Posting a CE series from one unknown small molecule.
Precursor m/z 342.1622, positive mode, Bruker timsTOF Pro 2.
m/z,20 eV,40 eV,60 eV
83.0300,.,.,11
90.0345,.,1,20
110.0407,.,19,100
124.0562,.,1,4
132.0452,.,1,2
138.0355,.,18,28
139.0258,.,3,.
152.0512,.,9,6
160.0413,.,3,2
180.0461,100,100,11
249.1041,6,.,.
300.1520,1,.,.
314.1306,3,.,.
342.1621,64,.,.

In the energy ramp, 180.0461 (C9H7FNO2+) starts as the base peak and 110.0407 (C6H5FN+) ends as it.
ADDUCT: [M+H]+
FRAGMENTS: 180.0461 C9H7FNO2+, 138.0355 C7H5FNO+, 110.0407 C6H5FN+
FORMULA: C19H20FN3O2
SMILES: CC(=O)Nc1cc(C(=O)N2CCC(Nc3ccccc3)C2)ccc1F
